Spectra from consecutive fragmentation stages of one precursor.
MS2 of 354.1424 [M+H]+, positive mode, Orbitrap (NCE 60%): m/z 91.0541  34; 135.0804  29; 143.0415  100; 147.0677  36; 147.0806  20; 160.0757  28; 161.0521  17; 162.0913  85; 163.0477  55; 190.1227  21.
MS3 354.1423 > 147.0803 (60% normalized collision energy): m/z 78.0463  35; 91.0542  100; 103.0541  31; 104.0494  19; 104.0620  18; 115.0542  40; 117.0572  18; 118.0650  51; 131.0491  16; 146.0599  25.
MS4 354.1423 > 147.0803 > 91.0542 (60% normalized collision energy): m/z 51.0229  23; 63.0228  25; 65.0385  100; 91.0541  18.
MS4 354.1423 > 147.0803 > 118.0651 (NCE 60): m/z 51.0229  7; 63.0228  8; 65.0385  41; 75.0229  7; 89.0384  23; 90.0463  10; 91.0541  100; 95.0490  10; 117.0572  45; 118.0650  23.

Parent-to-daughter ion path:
C17H19F3N3O2+ -(C7H8F3N3O)-> C10H11O+ -(C3H4O)-> C7H7+
formula	C17H18F3N3O2
smiles	n1c(C(F)(F)F)ccn1C(C)C(=O)N1CCc2cccc(OC)c2C1
